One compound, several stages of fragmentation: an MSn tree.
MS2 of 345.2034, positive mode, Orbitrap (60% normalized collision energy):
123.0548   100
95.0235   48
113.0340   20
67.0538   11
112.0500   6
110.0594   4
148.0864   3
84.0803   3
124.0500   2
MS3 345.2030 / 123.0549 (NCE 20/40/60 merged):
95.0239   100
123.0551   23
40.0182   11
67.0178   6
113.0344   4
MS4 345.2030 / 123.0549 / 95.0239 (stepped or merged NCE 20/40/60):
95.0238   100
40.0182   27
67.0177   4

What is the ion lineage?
C17H25N6O2+, minus C11H18N4O gives C6H7N2O+, minus C2H4 gives C4H3N2O+
Name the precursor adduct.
[M+H]+
Formula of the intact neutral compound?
C17H24N6O2
Canonical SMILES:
CCOc1nccnc1NC1CCN(C(=O)c2ccnn2CC)CC1
Annotated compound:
3-ETHOXY-N-[1-(1-ETHYL-1H-PYRAZOLE-5-CARBONYL)PIPERIDIN-4-YL]PYRAZIN-2-AMINE
